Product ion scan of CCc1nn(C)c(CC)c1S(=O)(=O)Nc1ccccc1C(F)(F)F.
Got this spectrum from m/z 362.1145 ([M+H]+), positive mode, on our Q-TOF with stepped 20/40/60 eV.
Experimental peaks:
{"data": [[109.0762,5,"C6H9N2+"],[122.0841,11,"C7H10N2+"],[123.0918,9,"C7H11N2+"],[137.1076,100,"C8H13N2+"],[141.0394,2],[161.0445,2],[201.0698,6,"C8H13N2O2S+"],[342.1086,6,"C15H18F2N3O2S+"],[362.1152,73,"C15H19F3N3O2S+"]]}
